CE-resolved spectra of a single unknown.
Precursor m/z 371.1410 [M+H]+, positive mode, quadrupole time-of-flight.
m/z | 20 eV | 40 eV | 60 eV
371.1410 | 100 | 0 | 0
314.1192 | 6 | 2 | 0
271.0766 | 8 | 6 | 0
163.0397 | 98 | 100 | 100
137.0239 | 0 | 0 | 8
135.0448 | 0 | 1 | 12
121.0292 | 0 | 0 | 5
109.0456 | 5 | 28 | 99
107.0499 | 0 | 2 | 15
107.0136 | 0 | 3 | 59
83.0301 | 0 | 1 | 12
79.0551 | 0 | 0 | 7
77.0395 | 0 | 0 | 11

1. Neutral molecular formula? C20H19FN2O4
2. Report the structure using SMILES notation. O=C1CN(C(=O)c2cccc3c2OCCO3)CCN1Cc1cccc(F)c1
3. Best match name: 4-(2,3-dihydro-1,4-benzodioxine-5-carbonyl)-1-[(3-fluorophenyl)methyl]piperazin-2-one
